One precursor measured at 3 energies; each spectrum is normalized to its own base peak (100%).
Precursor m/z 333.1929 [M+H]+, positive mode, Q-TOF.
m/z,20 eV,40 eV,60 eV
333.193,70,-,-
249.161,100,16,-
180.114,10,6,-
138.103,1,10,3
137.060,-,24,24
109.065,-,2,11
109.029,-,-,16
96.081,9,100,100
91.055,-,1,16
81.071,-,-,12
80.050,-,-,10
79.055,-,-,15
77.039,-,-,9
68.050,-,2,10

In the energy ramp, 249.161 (C14H21N2O2+) starts as the base peak and 96.081 (C6H10N+) ends as it.
FRAGMENTS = 249.161 C14H21N2O2+; 180.114 C9H14N3O+; 137.060 C8H9O2+; 109.065 C7H9O+; 96.081 C6H10N+; 91.055 C7H7+; 81.071 C6H9+; 79.055 C6H7+
FORMULA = C17H24N4O3
SMILES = Cc1nc(CN2CCCC(NC(=O)c3occc3C(C)C)C2)no1
